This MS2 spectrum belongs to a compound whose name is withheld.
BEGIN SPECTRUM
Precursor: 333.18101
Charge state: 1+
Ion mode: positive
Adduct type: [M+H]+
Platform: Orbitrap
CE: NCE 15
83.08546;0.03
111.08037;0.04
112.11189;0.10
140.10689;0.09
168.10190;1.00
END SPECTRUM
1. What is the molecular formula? C18H24N2O4
2. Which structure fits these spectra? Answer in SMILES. CCOC(=O)c1cccc(NC(=O)CNC(=O)C2CCCCC2)c1
